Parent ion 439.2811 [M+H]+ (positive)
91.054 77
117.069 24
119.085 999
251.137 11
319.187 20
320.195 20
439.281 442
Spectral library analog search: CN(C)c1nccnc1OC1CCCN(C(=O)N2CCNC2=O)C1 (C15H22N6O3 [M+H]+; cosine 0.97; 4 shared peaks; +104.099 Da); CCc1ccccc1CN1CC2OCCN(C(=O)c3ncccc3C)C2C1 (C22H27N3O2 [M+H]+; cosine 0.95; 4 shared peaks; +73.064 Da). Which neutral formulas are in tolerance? C20H39FN2O7 (-0.7 ppm), C29H36F2O (+0.9 ppm), C24H34N6O2 (-1.1 ppm); 35 CHNOPSFCl formulas within 5 ppm. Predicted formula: C24H34N6O2. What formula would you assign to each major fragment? 119.085 C9H11+, 91.054 C7H7+. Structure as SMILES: Cc1ccc(C)c(CN2CCN(c3nc4c(c(=O)[nH]c(=O)n4C)n3CCC(C)C)CC2)c1. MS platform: Orbitrap ID-X. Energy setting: stepped or merged NCE 20/30/60.
